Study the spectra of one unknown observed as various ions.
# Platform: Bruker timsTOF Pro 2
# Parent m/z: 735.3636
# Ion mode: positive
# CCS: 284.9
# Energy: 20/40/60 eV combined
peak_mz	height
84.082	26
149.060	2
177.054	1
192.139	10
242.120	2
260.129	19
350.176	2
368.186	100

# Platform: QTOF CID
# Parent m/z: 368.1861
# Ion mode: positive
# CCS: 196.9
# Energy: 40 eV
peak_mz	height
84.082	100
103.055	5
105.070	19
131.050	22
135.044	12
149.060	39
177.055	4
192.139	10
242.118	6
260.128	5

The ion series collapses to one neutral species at 367.1782 from 735.3636 as [2M+H]+; 367.1788 from 368.1861 as [M+H]+.
1. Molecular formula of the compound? C22H25NO4
2. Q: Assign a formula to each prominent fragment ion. from the [M+H]+ precursor, 149.060 C9H9O2+, 135.044 C8H7O2+, 131.050 C9H7O+, 105.070 C8H9+, 84.082 C5H10N+
3. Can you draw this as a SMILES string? Cc1ccc(OC2CCN(C(=O)CCc3ccc(C(=O)O)cc3)CC2)cc1
